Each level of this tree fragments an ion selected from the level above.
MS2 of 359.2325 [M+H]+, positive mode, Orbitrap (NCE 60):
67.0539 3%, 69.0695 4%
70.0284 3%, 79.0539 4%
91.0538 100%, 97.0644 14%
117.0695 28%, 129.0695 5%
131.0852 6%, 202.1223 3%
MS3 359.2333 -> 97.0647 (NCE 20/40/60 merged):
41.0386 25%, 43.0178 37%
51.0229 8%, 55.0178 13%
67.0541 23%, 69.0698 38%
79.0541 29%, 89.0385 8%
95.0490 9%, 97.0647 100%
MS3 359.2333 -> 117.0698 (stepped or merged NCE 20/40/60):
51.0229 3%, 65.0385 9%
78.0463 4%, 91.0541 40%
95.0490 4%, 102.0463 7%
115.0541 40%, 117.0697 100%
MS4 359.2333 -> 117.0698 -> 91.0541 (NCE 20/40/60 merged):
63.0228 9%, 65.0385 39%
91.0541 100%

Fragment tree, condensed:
C21H31N2O3+ -(C15H22N2O2)-> C6H9O+
C21H31N2O3+ -(C12H22N2O3)-> C9H9+ -(C2H2)-> C7H7+
State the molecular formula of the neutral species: C21H30N2O3. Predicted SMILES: O=C(N1CCC(Cc2ccccc2)CC1)N1CCOC2(CCCOC2)C1.
